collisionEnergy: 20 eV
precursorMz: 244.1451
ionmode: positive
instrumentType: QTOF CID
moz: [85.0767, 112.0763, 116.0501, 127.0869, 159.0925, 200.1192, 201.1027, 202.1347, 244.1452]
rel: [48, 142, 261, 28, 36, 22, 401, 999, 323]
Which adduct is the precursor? [M+H]+
Anyone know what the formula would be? C14H17N3O
Canonical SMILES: CC(=O)N1CCN(Cc2cccc(C#N)c2)CC1
Proposed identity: 3-[(4-acetylpiperazin-1-yl)methyl]benzonitrile
